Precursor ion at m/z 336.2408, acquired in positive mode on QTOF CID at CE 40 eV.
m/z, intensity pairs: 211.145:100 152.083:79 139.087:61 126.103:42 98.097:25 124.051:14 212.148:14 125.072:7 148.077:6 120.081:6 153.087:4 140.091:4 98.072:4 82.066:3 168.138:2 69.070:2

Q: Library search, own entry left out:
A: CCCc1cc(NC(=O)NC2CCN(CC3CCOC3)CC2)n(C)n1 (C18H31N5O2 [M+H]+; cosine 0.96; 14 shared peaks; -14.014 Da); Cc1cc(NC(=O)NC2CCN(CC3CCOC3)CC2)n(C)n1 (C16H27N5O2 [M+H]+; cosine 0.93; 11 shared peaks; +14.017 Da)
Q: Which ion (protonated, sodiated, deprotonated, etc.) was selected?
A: [M+H]+
Q: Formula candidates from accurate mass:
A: C17H29N5O2 (+4.2 ppm), C12H27F2N9 (-6.6 ppm), C12H30ClN9 (+6.7 ppm), C22H29N3 (-7.8 ppm); 10 CHNOPSFCl formulas within 10 ppm
Q: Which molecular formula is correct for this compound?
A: C17H29N5O2
Q: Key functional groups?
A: tertiary amine, urea, piperidine, pyrazole
Q: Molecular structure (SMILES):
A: CCc1cc(NC(=O)NC2CCN(CC3CCOC3)CC2)n(C)n1
Q: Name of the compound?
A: 3-(3-ethyl-1-methyl-1H-pyrazol-5-yl)-1-{1-[(oxolan-3-yl)methyl]piperidin-4-yl}urea
